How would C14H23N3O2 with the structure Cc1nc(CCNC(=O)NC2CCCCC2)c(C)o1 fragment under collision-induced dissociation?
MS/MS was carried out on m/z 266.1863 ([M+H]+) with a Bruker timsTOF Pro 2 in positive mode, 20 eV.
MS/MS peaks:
mz = 167.082; abundance = 100 / mz = 141.103; abundance = 81 /
mz = 112.076; abundance = 15 / mz = 124.076; abundance = 13 /
mz = 100.112; abundance = 8 / mz = 266.187; abundance = 5
